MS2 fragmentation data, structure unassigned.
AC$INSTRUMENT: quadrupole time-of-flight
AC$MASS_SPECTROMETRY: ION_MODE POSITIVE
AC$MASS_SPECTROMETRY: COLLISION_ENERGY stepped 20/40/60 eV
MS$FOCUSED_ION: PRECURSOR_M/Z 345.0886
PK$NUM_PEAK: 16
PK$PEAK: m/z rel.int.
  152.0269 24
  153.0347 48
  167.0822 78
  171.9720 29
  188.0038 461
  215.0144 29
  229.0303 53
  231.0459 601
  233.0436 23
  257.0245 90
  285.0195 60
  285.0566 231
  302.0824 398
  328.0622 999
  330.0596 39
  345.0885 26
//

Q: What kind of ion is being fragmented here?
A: [M+H]+
Q: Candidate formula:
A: C14H18Cl2N4O2
Q: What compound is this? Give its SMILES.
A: NC(=O)NCCC(=O)N1CCN(c2c(Cl)cccc2Cl)CC1
